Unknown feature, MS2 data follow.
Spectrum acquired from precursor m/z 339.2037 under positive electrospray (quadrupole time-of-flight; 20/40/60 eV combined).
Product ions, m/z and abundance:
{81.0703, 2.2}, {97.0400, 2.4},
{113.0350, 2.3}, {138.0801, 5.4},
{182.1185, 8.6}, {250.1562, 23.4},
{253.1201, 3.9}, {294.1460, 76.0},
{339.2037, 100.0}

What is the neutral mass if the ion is [M+H]+? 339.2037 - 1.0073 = 338.1964 Da.
27 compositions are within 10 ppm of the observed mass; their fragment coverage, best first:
C10H27N8O3P +6.1 ppm, 97%
C16H26N4O4 +3.0 ppm, 96%
C14H28F2N4OS +3.7 ppm, 87%
C11H27ClN8O2 +5.5 ppm, 86%
Tied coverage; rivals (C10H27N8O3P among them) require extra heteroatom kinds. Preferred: C16H26N4O4, +3.0 ppm, RDBE 6.
So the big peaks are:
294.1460 C14H20N3O4+, loss of dimethylamine or ethylamine (C2H7N)
253.1201 C12H17N2O4+, loss of C4H10N2
250.1562 C13H20N3O2+, loss of C3H7NO2
182.1185 C10H16NO2+, loss of C6H11N3O2
138.0801 C7H10N2O+, loss of C9H17N2O3
Confirmed: Cc1nn(CC(=O)N2CC3(CCCC3)OCC2CN(C)C)c(=O)o1 (C16H26N4O4).
